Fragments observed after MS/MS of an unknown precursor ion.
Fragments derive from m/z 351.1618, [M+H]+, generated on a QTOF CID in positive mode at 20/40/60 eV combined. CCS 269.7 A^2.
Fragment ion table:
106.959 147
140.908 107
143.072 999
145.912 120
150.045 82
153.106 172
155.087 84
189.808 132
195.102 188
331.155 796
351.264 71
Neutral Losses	FH (hydrogen fluoride) to 331.155
Formula	C20H19FN4O
Rdbe	13
Groups	amide; benzene ring; pyridine; pyrrolidine; pyrazole
Smiles	Cc1ccccc1C1(F)CCN(C(=O)c2cc(-n3cccn3)ccn2)C1
